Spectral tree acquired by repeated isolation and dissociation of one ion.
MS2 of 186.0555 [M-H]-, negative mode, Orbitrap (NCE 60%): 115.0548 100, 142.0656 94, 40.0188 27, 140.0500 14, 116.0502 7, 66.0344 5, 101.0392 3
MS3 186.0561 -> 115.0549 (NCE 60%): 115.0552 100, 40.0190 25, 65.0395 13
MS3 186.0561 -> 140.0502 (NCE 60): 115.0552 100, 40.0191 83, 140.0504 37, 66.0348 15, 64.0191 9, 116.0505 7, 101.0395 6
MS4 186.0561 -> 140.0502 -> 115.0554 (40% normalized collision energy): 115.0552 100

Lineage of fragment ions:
C11H8NO2- -(CH2O2)-> C10H6N-
formula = C11H9NO2
smiles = C(=O)(O)c1ccc(-c2ccccc2)[nH]1
name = 5-Phenyl-1H-pyrrole-2-carboxylic acid
